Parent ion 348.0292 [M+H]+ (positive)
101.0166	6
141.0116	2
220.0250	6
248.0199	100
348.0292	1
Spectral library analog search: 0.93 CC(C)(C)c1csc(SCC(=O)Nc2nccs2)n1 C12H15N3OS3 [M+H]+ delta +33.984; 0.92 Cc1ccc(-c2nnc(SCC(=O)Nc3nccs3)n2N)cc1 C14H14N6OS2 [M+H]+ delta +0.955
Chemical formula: C15H13N3OS3
Precursor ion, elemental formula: C15H14N3OS3+
Determine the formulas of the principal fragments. 248.0199 C12H10NOS2+, 220.0250 C11H10NS2+, 101.0166 C3H5N2S+
What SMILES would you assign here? Cc1ccc(-c2csc(SCC(=O)Nc3nccs3)n2)cc1
MS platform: Orbitrap ID-X
Which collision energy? NCE 20%
